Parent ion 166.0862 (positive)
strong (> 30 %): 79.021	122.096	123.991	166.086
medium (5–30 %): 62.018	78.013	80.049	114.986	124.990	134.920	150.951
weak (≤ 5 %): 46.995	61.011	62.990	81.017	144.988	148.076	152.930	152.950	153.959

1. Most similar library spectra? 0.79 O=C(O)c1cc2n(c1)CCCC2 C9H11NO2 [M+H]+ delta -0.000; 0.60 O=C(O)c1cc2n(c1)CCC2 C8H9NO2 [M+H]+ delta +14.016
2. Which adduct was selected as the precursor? [M+H]+
3. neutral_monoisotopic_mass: 165.0790
4. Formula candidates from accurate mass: C9H11NO2 (-0.3 ppm), C4H12ClN5 (+4.8 ppm)
5. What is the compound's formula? C9H11NO2
6. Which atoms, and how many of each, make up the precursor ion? C9H12NO2+
7. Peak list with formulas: 148.076 C9H10NO+, 122.096 C8H12N+, 80.049 C5H6N+
8. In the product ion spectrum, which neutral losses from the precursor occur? H2O (water) to 148.076; CO2 (carbon dioxide) to 122.096
9. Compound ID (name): 5,6,7,8-tetrahydroindolizine-1-carboxylic acid
10. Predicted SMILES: c1cc(C(=O)O)c2n1CCCC2
11. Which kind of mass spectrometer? Orbitrap ID-X
12. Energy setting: 20% (normalized)
